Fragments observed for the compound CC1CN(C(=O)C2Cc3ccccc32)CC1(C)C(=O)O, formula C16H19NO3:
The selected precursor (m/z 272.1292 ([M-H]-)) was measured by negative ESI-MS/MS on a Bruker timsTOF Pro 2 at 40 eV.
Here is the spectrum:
142.0865 | 100 [C7H12NO2-]
146.0607 | 26 [C9H8NO-]
103.0547 | 21 [C8H7-]
130.0406 | 18 [C9H6O-]
116.0502 | 17 [C8H6N-]
144.0465 | 16 [C9H6NO-]
131.0506 | 14 [C9H7O-]
128.0508 | 7 [C9H6N-]
140.0494 | 5 [C10H6N-]
158.0620 | 5 [C10H8NO-]
210.1224 | 4
228.1394 | 4 [C15H18NO-]
